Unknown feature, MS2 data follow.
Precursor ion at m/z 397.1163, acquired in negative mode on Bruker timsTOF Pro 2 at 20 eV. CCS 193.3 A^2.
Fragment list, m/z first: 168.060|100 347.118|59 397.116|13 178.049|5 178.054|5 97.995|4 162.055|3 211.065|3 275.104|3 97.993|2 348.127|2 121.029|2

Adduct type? [M-H]-. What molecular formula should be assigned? C17H20F2N4O3S. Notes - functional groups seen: methoxy, aniline nitrogen, urea, benzene ring, piperazine, thiazole. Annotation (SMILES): COc1ccc(CNC(=O)N2CCN(c3nccs3)CC2)c(OC(F)F)c1. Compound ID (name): N-{[2-(difluoromethoxy)-4-methoxyphenyl]methyl}-4-(1,3-thiazol-2-yl)piperazine-1-carboxamide.
